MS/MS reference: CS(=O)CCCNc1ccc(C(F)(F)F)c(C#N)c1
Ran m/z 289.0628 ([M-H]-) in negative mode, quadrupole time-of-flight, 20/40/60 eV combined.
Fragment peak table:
159.0365/35%, 165.0460/10%, 172.0441/8%, 185.0336/6%, 185.0522/24%, 198.0405/19%, 206.0653/7%, 214.0209/10%, 225.0647/100%, 234.0259/7%, 274.0392/18%, 289.0634/84%
Ion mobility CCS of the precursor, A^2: 157.9
